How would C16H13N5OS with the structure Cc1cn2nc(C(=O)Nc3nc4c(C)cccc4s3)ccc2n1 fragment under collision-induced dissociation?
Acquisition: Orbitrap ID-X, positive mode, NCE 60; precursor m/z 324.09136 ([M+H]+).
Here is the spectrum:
191.02721	100	C9H7N2OS+
164.01630	26
136.02141	10	C7H6NS+
134.07108	6	C7H8N3+
163.03241	6	C8H7N2S+
174.03316	2
